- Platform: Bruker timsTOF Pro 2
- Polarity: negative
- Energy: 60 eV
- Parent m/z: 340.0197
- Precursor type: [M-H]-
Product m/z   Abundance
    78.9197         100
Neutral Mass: 341.0263
Precursor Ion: C14H15BrNO4-
Fragments: 78.9197 Br-
Diagnostic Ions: 78.9197 = bromide
Formula: C14H16BrNO4
Rdbe: 7
Groups: carboxylic acid, amide, benzene ring, aryl bromide
Smiles: O=C(O)CN(Cc1cccc(Br)c1)C(=O)C1CCCO1
